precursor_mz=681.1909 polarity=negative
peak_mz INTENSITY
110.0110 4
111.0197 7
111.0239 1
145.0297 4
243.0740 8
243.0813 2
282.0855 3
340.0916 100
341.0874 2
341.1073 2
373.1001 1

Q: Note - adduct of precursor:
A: [2M-H]-
Q: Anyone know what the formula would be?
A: C15H14F3N3O3
Q: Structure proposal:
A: O=C(Cn1[nH]c(=O)ccc1=O)NC(C)c1ccc(C(F)(F)F)cc1
Q: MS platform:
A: Bruker timsTOF Pro 2
Q: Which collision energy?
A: 20/40/60 eV combined
Q: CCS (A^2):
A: 244.4
